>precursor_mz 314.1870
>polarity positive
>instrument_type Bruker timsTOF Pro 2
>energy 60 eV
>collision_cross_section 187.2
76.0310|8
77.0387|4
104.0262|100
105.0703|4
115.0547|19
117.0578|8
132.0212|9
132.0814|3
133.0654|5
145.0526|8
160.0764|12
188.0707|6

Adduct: [M+H]+
Formula: C18H23N3O2
Groups: amide; secondary amine; benzene ring; piperidine; pyrrolidine
Smiles: C(=O)(c1ccc(C(=O)NC2CC2)cc1)N1CCCC2CNCC21
